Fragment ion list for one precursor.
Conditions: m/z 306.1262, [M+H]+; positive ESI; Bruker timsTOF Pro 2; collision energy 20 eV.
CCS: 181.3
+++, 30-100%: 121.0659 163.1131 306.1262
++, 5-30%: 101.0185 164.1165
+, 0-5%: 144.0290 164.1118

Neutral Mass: 305.1198
Precursor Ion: C15H20N3O2S+
Fragments: 163.1131 C11H15O+, 121.0659 C8H9O+, 101.0185 C3H5N2S+
Formula: C15H19N3O2S
Smiles: CCCOc1ccc(CNC(=O)c2snnc2C)c(C)c1
